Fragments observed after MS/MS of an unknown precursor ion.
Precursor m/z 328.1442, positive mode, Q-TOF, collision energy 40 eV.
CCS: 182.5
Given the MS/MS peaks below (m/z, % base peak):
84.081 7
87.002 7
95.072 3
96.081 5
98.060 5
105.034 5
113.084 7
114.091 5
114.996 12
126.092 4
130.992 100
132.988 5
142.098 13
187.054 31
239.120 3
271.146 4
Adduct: [M+H]+
Formula: C13H21N5O3S
Smiles: N(c1noc(C(C)(C)C)n1)S(=O)(=O)c1cn(C(C)CC)cn1
